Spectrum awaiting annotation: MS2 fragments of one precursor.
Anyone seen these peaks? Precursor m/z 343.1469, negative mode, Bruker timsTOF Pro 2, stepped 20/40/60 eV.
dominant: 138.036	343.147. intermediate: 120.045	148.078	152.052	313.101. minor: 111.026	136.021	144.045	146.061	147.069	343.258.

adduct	[M-H]-
neutral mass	344.1536
precursor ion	C19H20FN2O3-
formula	C19H21FN2O3
smiles	COc1ccc(C(C)NC(=O)c2cc3c([nH]c2=O)CCCC3)cc1F
